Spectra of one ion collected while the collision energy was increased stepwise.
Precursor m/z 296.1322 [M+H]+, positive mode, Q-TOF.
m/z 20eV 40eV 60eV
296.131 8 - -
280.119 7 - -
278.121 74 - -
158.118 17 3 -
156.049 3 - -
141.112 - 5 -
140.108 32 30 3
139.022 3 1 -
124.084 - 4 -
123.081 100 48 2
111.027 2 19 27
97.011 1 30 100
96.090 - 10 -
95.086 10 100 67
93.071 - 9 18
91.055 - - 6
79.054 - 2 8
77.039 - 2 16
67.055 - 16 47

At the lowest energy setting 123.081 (C8H11O+) is the base peak; at the highest, 97.011 (C5H5S+) is.
Fragment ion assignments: 278.121 C15H20NO2S+, 158.118 C8H16NO2+, 140.108 C8H14NO+, 123.081 C8H11O+, 111.027 C6H7S+, 97.011 C5H5S+, 95.086 C7H11+, 93.071 C7H9+. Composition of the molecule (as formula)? C15H21NO3S. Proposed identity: 2-[3-(thiophen-3-yl)propanamido]cycloheptane-1-carboxylic acid. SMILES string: O=C(CCc1ccsc1)NC1CCCCCC1C(=O)O.
